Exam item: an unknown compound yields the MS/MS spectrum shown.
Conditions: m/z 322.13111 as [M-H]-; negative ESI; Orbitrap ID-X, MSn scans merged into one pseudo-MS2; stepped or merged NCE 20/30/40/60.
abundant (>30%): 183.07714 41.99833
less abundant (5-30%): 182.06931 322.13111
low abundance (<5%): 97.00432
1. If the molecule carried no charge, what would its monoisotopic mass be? 323.1394
2. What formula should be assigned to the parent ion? C14H17FN5O3-
3. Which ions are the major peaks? 183.07714 C8H11N2O3-; 97.00432 C3HN2O2-; 41.99833 CNO-
4. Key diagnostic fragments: 41.99833 = cyanate
5. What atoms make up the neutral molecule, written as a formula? C14H18FN5O3
6. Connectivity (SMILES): O=C(NC1CCOCC1)N1CCN(c2ncc(F)cn2)C(=O)C1
7. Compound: 4-(5-Fluoropyrimidin-2-yl)-N-(oxan-4-yl)-3-oxopiperazine-1-carboxamide
